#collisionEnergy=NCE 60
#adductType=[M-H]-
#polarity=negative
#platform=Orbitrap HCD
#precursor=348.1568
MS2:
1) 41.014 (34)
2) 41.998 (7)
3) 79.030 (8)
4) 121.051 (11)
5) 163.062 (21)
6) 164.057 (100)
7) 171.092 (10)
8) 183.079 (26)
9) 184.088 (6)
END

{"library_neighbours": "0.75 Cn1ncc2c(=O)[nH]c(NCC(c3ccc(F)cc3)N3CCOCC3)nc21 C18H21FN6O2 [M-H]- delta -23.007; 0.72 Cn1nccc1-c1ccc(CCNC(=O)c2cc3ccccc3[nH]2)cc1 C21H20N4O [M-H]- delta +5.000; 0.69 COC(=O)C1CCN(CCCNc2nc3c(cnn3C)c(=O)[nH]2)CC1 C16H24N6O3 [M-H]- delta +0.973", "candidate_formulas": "C13H19F4N7 (+0.8 ppm), C18H27N3S2 (-1.6 ppm), C18H19N7O (-3.0 ppm); 27 CHNOPSFCl formulas within 5 ppm", "formula": "C18H19N7O", "precursor_ion": "C18H18N7O-", "fragments": "183.079 C11H9N3-; 164.057 C6H6N5O-; 121.051 C5H5N4-", "rdbe": "13", "smiles": "c1nn(C)c2nc(Nc3cnn(-c4cc(C)ccc4C)c3C)[nH]c(=O)c12"}
